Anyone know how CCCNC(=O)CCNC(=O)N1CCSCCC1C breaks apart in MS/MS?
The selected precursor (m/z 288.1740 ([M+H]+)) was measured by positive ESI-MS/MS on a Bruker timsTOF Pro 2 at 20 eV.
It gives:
# M/Z	I(rel) [%]	label
132.0847	100	C6H14NS+
157.0978	81	C7H13N2O2+
229.1011	46	C10H17N2O2S+
158.0641	20	C7H12NOS+
288.1750	19	C13H26N3O2S+
104.0170	13	C3H6NOS+
115.0580	5	C6H11S+
134.0812	5
CCS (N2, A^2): 171.1
